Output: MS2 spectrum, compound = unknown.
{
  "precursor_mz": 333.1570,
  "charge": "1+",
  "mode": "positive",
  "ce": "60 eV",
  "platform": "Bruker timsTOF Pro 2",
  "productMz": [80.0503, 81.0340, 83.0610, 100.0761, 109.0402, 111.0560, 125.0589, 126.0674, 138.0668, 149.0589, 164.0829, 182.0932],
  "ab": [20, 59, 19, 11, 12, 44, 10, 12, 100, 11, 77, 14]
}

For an [M+H]+ ion, the uncharged species has mass 333.1570 - 1.0073 = 332.1497 Da.
Candidates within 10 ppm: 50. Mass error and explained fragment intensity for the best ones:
C13H21FN4O5 +0.4 ppm, 100%
C16H20N4O4 +3.8 ppm, 100%
C13H24N4O4S -6.3 ppm, 100%
Fragment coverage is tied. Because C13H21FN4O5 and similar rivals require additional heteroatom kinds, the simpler C16H20N4O4 is chosen (+3.8 ppm; RDBE 9).
Here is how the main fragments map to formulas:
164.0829 C8H10N3O+, loss of C8H11NO3
138.0668 C6H8N3O+, loss of C10H13NO3
111.0560 C5H7N2O+, loss of C11H14N2O3
81.0340 C5H5O+, loss of C11H16N4O3
80.0503 C5H6N+, loss of C11H15N3O4
Suggested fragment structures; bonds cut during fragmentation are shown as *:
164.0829 *CC(*)CNc1nccn(C)c1=O
138.0668 *CNc1nccn(C)c1=O
111.0560 *c1nccn(C)c1=O
81.0340 *Cc1ccoc1
The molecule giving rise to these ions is Cn1ccnc(NCC2CN(C(=O)Cc3ccoc3)CCO2)c1=O (C16H20N4O4).
Stereo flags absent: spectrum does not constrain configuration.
